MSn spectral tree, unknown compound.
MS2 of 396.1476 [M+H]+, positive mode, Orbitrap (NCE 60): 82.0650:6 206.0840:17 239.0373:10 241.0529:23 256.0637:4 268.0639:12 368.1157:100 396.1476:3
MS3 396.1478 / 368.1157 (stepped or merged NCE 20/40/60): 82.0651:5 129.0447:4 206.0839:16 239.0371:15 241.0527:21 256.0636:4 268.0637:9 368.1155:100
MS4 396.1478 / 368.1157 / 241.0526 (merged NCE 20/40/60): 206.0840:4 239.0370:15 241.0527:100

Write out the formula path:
C22H23ClN3O2+, minus C2H4 gives C20H19ClN3O2+, minus C6H9NO2 gives C14H10ClN2+
What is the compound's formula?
C22H22ClN3O2
Tentative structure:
CCOC(=O)C1CCN(c2nc(-c3ccc(Cl)cc3)nc3ccccc23)CC1
